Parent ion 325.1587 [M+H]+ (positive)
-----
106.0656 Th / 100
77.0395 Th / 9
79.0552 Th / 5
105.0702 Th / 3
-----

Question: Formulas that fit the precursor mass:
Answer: C16H24N2O3S (+2.0 ppm), C15H26ClFO4 (+3.3 ppm), C21H21FO2 (-3.5 ppm), C14H26FO5P (+3.8 ppm), C16H21FN2O4 (+8.9 ppm); 40 CHNOPSFCl formulas within 10 ppm
Question: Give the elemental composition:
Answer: C16H24N2O3S
Question: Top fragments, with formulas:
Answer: 106.0656 C7H8N+, 79.0552 C6H7+, 77.0395 C6H5+
Question: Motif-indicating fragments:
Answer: 77.0395 = phenyl
Question: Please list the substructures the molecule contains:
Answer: amide, sulfonamide, benzene ring
Question: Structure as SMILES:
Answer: C=CCNS(=O)(=O)Cc1ccc(NC(=O)CC(C)(C)C)cc1
Question: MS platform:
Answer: Bruker timsTOF Pro 2
Question: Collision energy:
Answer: 60 eV
Question: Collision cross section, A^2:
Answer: 185.4
